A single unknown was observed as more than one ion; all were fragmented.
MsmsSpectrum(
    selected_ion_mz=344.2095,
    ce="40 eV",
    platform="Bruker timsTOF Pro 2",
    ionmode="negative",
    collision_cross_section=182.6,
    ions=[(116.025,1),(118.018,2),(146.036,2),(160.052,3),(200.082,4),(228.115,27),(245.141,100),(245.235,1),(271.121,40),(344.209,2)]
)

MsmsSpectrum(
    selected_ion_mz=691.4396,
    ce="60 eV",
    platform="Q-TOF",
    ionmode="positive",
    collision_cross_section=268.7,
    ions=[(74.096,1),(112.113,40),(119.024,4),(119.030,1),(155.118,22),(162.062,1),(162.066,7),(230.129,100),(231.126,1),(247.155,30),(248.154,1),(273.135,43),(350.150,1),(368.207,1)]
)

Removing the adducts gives 345.2168 from 344.2095 as [M-H]-, 345.2162 from 691.4396 as [2M+H]+.
Identify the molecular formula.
C18H27N5O2
What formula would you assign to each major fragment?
from the [2M+H]+ precursor, 273.135 C14H17N4O2+, 247.155 C13H19N4O+, 230.129 C13H16N3O+, 155.118 C8H15N2O+, 112.113 C7H14N+
Annotation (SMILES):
CC(NC(=O)NC(C)(C)C)C1CCCN(C(=O)c2c[nH]c(C#N)c2)C1
Record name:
3-tert-butyl-1-{1-[1-(5-cyano-1H-pyrrole-3-carbonyl)piperidin-3-yl]ethyl}urea
